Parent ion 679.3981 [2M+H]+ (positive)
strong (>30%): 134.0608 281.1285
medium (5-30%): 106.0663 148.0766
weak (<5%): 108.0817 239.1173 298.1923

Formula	C20H25N3O2
Precursor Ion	C40H51N6O4+
Fragments	281.1285 C17H17N2O2+, 148.0766 C9H10NO+, 134.0608 C8H8NO+
Smiles	CC(=O)Nc1ccc(CNc2ccc(C(=O)NC(C)C)c(C)c2)cc1
Name	4-{[(4-acetamidophenyl)methyl]amino}-2-methyl-N-(propan-2-yl)benzamide
Instrument	Bruker timsTOF Pro 2
Collision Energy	60 eV
Ccs	252.1
